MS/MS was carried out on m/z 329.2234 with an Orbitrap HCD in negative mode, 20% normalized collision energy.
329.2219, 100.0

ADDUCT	[M-H]-
CANDIDATE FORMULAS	C20H30N2O2 (-0.2 ppm), C13H30N8S (-2.2 ppm), C15H31ClN6 (+2.4 ppm), C15H30F4N2O (+3.8 ppm), C13H27FN8O (+4.5 ppm); 7 CHNOPSFCl formulas within 5 ppm
FORMULA	C20H30N2O2
